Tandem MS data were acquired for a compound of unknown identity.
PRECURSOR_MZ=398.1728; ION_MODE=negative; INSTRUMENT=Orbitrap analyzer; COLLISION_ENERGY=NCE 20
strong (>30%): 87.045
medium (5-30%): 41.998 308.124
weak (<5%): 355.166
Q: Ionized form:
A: [M-H]-
Q: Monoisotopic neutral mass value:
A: 399.1806
Q: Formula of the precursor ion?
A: C18H25FN3O6-
Q: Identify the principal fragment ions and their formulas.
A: 355.166 C17H24FN2O5-, 308.124 C14H18N3O5-, 87.045 C4H7O2-, 41.998 CNO-
Q: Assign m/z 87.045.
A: C4H7O2-
Q: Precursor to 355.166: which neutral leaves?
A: CHNO
Q: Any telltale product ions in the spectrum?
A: 41.998 = cyanate
Q: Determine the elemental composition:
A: C18H26FN3O6
Q: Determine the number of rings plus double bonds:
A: 7
Q: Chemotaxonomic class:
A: Pyrimidine nucleosides / Pyrimidine 2-deoxyribonucleosides
Q: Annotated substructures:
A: ester, pyrimidine
Q: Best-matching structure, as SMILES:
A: CC(C)C(=O)OCC1OC(n2ccc(N)nc2=O)C(C)(F)C1OC(=O)C(C)C
Q: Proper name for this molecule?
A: Mericitabine
